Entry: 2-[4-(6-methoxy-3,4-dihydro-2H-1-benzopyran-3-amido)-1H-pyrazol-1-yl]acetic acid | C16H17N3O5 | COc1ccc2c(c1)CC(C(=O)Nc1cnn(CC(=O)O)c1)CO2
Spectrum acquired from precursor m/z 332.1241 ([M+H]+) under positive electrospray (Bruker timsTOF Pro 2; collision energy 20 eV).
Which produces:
> 30 % | 142.062, 163.076, 332.124
5–30 % | 286.119
≤ 5 % | 135.081, 154.062, 191.071, 314.114
